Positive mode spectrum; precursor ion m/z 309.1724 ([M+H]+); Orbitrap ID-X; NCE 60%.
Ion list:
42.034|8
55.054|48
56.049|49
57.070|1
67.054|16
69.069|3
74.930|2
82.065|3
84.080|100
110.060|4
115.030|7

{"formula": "C15H21FN4O2", "smiles": "O=C(NC1CCCC1)N1CCC(Oc2ncc(F)cn2)CC1"}
